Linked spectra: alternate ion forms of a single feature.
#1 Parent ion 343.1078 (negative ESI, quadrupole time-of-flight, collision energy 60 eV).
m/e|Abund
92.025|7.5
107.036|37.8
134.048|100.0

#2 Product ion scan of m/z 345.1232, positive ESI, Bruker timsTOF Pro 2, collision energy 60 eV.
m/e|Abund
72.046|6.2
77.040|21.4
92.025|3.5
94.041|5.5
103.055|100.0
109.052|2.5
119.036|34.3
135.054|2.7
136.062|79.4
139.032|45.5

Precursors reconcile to 344.1151 from 343.1078 as [M-H]-; 344.1159 from 345.1232 as [M+H]+.
1. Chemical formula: C16H17ClN6O
2. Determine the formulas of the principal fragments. from the [M-H]- precursor, 134.048 C5H4N5-
3. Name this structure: 3-(6-amino-9H-purin-9-yl)-N-[(1R)-1-(3-chlorophenyl)ethyl]propanamide
4. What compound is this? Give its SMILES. CC(NC(=O)CCn1cnc2c(N)ncnc21)c1cccc(Cl)c1
